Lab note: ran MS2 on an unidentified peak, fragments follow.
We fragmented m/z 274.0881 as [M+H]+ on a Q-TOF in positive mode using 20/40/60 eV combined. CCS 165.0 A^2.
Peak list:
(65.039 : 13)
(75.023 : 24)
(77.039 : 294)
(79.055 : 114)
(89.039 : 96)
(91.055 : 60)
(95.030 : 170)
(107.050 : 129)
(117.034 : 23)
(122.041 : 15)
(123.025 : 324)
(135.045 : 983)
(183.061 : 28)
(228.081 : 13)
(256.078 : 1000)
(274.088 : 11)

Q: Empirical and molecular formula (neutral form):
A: C15H12FNO3
Q: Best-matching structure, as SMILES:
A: c1ccc(C(=O)O)cc1CNC(=O)c1cccc(F)c1
